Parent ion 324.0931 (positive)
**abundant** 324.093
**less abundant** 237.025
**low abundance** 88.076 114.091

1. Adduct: [M+H]+
2. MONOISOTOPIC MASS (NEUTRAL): 323.0859
3. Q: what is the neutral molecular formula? C15H18ClN3OS
4. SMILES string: OCCN1CCN(c2nc(-c3ccc(Cl)cc3)cs2)CC1
5. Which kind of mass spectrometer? Orbitrap ID-X
6. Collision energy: NCE 20
